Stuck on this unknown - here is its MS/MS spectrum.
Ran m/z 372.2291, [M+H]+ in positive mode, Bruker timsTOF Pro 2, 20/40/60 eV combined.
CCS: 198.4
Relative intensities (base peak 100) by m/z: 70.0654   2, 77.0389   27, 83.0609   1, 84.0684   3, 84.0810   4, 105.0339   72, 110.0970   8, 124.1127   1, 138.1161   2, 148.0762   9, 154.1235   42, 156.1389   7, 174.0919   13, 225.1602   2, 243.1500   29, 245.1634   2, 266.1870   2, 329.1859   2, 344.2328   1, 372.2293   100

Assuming [M+H]+, subtracting the adduct gives 372.2291 - 1.0073 = 371.2218 Da for the neutral.
Even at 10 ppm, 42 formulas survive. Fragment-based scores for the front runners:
C21H29N3O3 +2.5 ppm, 97%
C15H30N7O2P +5.3 ppm, 86%
C14H26FN9O2 +6.7 ppm, 98%
Equal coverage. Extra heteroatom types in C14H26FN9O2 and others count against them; C21H29N3O3 stands (+2.5 ppm, RDBE 9).
Consistent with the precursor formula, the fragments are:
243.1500 C15H19N2O+, loss of C6H11NO2
174.0919 C11H12NO+, loss of C10H18N2O2
154.1235 C9H16NO+, loss of C12H14N2O2
148.0762 C9H10NO+, loss of C12H20N2O2
110.0970 C7H12N+, loss of C14H18N2O3
105.0339 C7H5O+, loss of C14H25N3O2; benzoyl
77.0389 C6H5+, loss of C15H25N3O3; phenyl
Here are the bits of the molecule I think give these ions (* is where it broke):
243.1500 *CCCC(*)N1CCN(C(=O)c2ccccc2)CC1
174.0919 *CCN(CC*)C(=O)c1ccccc1
105.0339 *C(=O)c1ccccc1
77.0389 *c1ccccc1
Pretty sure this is O=C(c1ccccc1)N1CCN(C2CCCN(C3CCOCC3)C2=O)CC1 - formula checks out as C21H29N3O3.
